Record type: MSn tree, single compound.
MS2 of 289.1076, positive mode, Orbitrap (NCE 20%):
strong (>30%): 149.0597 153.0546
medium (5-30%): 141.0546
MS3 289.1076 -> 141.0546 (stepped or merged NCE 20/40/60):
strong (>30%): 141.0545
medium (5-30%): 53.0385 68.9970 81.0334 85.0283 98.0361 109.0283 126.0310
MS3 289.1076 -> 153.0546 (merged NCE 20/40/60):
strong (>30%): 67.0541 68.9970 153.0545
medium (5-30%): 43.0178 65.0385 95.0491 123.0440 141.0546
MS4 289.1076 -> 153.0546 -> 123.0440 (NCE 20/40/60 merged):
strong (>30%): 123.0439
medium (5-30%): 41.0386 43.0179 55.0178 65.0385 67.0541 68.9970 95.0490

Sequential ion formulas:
C16H17O5+ -(C9H8O2)-> C7H9O3+
C16H17O5+ -(C8H8O2)-> C8H9O3+ -(CH2O)-> C7H7O2+
Adduct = [M+H]+
Formula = C16H16O5
Np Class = Shikimates and Phenylpropanoids > Flavonoids > Chalcones
Smiles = COc1cc(O)cc(O)c1CCC(=O)c1ccc(O)cc1
Name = Loureirin D
Reported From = Dracaena cochinchinensis
